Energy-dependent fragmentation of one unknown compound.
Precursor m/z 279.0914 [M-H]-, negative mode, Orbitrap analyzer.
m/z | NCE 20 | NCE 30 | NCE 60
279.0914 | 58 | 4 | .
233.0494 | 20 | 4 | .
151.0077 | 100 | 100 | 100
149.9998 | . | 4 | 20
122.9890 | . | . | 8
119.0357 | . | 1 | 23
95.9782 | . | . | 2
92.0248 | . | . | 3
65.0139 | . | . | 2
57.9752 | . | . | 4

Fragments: 233.0494 C10H9N4OS-, 151.0077 C5H3N4S-, 149.9998 C5H2N4S-, 119.0357 C5H3N4-
Formula: C12H16N4O2S
Smiles: CC(CCC(=O)OCC)Sc1nc2ncncc2[nH]1
